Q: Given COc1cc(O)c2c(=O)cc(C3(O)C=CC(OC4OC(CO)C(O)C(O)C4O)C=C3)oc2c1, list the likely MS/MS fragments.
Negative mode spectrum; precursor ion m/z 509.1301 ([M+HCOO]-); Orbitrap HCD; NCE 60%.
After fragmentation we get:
44.998:8[CHO2-] 117.034:31[C8H5O-] 124.016:19[C6H4O3-] 139.040:16[C7H7O3-] 165.019:4 181.050:3[C9H9O4-] 268.036:100[C15H8O5-] 283.060:28[C16H11O5-]
